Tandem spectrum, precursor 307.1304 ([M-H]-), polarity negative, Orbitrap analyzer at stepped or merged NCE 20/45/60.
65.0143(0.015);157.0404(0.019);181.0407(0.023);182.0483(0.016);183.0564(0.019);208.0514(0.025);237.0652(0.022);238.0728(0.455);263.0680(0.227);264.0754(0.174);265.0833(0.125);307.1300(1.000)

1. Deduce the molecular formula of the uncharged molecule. C16H16N6O
2. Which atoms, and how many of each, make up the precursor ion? C16H15N6O-
3. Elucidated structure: CC(C)n1nc(-c2cc3cc(O)ccc3[nH]2)c2c(N)ncnc21
